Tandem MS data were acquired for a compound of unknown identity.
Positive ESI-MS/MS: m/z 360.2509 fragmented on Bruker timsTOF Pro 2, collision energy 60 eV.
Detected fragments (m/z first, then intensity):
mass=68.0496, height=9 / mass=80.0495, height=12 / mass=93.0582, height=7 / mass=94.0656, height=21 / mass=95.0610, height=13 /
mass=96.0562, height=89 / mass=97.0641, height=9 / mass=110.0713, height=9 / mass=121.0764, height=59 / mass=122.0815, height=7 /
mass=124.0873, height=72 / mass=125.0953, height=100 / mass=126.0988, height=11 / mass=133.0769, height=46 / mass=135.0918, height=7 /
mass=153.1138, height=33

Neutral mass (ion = [M+H]+): 360.2509 - 1.0073 = 359.2436 Da.
Exam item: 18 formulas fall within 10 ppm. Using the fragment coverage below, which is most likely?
C18H29N7O +0.7 ppm, 96%
C15H30FN7O2 -2.4 ppm, 89%
C16H34N5O2P -3.9 ppm, 89%
best_formula=C18H29N7O ppm_error=+0.7 rdbe=8
Interpretation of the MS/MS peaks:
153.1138 C7H13N4+, loss of C11H17N3O
133.0769 C8H9N2+, loss of C10H21N5O
125.0953 C8H13O+, loss of C10H17N7
124.0873 C6H10N3+, loss of C12H20N4O
121.0764 C7H9N2+, loss of C11H21N5O
96.0562 C4H6N3+, loss of C14H24N4O
95.0610 C5H7N2+, loss of C13H23N5O
94.0656 C6H8N+, loss of C12H22N6O
80.0495 C5H6N+, loss of C13H24N6O
Here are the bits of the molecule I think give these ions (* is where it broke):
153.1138 *CNCc1c(C)nnn1CC
124.0873 *Cc1c(C)nnn1CC
95.0610 *C(*)c1cnn(C)c1
In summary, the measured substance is n1nc(C)c(CNCC2CCC(=O)N(CC)C2c2cnn(C)c2)n1CC, of composition C18H29N7O.
